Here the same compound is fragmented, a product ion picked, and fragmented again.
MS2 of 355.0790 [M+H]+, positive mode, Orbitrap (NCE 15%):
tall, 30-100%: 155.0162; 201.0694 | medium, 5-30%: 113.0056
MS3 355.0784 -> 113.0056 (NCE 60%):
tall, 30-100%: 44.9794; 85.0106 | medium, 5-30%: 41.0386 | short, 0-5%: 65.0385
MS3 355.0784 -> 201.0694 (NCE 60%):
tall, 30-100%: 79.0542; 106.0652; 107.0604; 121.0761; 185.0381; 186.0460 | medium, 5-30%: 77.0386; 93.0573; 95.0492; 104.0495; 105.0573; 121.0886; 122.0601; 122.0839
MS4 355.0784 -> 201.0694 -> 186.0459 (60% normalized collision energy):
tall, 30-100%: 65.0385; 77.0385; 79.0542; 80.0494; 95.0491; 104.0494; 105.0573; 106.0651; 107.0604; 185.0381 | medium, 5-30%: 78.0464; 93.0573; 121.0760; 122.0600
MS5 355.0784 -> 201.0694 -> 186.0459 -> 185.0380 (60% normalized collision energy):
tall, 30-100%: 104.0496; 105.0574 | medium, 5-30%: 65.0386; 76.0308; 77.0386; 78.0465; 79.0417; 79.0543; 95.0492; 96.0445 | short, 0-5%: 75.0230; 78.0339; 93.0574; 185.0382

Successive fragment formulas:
C15H19N2O4S2+ -(C10H14N2O3S)-> C5H5OS+
C15H19N2O4S2+ -(C7H6O2S)-> C8H13N2O2S+ -(CH3)-> C7H10N2O2S+ -(H)-> C7H9N2O2S+
- Top-ranked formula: C15H18N2O4S2
- Compound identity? 3-[3-(dimethylamino)benzenesulfonamido]-3-(thiophen-2-yl)propanoic acid
- Canonical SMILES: CN(C)c1cccc(S(=O)(=O)NC(CC(=O)O)c2cccs2)c1
